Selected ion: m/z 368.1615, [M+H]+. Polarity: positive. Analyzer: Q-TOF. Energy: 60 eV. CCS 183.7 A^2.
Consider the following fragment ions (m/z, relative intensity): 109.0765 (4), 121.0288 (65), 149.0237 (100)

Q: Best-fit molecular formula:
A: C20H21N3O4
Q: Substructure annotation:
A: amide, benzene ring, pyridine, piperidine
Q: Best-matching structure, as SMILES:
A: Cc1ccnc(NC(=O)C2CCN(C(=O)c3ccc4c(c3)OCO4)CC2)c1
